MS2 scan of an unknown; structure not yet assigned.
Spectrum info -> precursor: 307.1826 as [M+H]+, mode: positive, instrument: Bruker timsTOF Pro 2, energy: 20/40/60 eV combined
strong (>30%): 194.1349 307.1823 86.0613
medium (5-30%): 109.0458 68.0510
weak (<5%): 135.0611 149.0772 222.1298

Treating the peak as [M+H]+ leaves a neutral of 307.1826 - 1.0073 = 306.1753 Da.
20 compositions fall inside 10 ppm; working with C17H23FN2O2 (+3.2 ppm; RDBE 7).
Which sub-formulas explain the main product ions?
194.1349 C12H17FN+, loss of C5H7NO2
109.0458 C7H6F+, loss of C10H18N2O2; fluorobenzyl
86.0613 C4H8NO+, loss of C13H16FNO
68.0510 C4H6N+, loss of C13H18FNO2
Suggested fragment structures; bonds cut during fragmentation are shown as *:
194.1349 *N1CCC(Cc2cccc(F)c2)CC1
109.0458 *Cc1cccc(F)c1
86.0613 *C1CC(O)CN1
68.0510 *C1CNC(*)C1
The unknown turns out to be 5-{4-[(3-fluorophenyl)methyl]piperidine-1-carbonyl}pyrrolidin-3-ol; its formula is C17H23FN2O2 and its SMILES is O=C(C1CC(O)CN1)N1CCC(Cc2cccc(F)c2)CC1.
